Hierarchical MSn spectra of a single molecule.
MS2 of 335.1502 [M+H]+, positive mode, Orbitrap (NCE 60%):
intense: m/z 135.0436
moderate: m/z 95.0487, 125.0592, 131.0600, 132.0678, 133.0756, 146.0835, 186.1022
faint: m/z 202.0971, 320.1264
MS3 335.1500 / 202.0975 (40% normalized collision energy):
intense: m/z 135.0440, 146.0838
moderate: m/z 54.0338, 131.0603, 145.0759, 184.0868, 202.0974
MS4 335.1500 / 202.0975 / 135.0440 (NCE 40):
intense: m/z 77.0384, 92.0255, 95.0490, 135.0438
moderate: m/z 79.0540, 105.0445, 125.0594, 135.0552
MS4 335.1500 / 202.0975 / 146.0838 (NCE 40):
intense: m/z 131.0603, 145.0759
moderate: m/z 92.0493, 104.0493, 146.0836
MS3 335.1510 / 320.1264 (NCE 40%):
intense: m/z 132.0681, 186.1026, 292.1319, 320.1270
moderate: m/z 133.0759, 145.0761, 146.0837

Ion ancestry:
C19H19N4O2+, minus CH3 gives C18H16N4O2+
FORMULA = C19H18N4O2
SMILES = COc1ccc(-c2nc(CCn3c(C)nc4ccccc43)no2)cc1
